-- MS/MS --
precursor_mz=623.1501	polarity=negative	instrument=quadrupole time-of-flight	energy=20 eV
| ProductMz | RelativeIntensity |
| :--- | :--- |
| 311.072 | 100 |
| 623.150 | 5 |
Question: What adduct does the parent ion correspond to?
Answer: [2M-H]-
Question: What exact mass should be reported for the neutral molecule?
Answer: 312.0780
Question: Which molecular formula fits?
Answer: C13H16N2O5S
